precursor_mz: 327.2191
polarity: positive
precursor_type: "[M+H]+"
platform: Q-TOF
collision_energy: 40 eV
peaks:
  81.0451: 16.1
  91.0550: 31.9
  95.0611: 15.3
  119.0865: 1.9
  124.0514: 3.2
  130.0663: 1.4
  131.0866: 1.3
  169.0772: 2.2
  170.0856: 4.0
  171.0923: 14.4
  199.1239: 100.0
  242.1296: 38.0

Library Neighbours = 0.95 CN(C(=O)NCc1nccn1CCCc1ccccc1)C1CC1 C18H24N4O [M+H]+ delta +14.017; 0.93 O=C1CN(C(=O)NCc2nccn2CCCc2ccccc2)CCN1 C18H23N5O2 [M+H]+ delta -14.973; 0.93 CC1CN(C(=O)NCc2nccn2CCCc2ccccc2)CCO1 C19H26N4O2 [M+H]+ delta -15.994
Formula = C19H26N4O
Fragments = 242.1296 C14H16N3O+, 199.1239 C13H15N2+, 95.0611 C5H7N2+, 91.0550 C7H7+, 81.0451 C4H5N2+
Diagnostic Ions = 91.0550 = benzyl/tropylium
Rdbe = 9
Smiles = CC1(C)CCN1C(=O)NCc1nccn1CCCc1ccccc1
